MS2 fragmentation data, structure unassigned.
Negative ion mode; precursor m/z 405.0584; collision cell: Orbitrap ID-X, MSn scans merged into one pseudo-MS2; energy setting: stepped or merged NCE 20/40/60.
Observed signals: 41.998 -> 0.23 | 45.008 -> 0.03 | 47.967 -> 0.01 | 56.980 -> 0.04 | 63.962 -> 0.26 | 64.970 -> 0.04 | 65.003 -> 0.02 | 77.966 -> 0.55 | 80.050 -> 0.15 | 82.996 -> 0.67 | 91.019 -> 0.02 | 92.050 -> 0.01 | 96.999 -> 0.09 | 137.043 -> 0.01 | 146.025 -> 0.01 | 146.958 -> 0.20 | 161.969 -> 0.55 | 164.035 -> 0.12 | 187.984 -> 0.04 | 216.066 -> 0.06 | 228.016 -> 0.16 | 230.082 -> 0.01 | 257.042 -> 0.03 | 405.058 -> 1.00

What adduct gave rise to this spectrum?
[M-H]-
Neutral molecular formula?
C18H18N2O5S2
Elucidated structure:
O=C(c1ccc2c(c1)OCO2)N1CC2CC1CC2NS(=O)(=O)c1cccs1
